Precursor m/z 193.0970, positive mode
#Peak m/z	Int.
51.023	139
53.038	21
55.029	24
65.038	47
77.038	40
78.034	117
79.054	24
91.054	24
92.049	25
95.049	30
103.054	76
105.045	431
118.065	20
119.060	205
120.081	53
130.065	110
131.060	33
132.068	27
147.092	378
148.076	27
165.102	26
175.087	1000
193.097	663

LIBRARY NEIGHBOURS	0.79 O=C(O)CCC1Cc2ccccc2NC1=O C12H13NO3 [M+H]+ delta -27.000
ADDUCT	[M+H]+
CANDIDATE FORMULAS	C10H12N2O2 (-0.8 ppm), C5H13ClN6 (+3.7 ppm)
FORMULA	C10H12N2O2
NEUTRAL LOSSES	H2O (water) to 175.087; CH2O2 (formic acid (or H2O + CO)) to 147.092
GROUPS	carboxylic acid, pyridine
SMILES	Nc1nc2c(cc1C(=O)O)CCCC2
NAME	2-amino-5,6,7,8-tetrahydroquinoline-3-carboxylic acid
INSTRUMENT	Orbitrap ID-X, MSn scans merged into one pseudo-MS2
COLLISION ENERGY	stepped or merged NCE 20/40/45/60
